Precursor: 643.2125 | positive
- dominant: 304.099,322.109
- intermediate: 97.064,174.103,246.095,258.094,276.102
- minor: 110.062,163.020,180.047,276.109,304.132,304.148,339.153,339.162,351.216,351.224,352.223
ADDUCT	[2M+H]+
FORMULA	C16H16FNO5
PRECURSOR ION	C32H33F2N2O10+
NAME	4-{[(5-fluoro-1-benzofuran-2-yl)formamido]methyl}oxane-4-carboxylic acid
SMILES	c1cc2oc(C(=O)NCC3(C(=O)O)CCOCC3)cc2cc1F
INSTRUMENT	Bruker timsTOF Pro 2
COLLISION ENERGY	20/40/60 eV combined
CCS	252.2
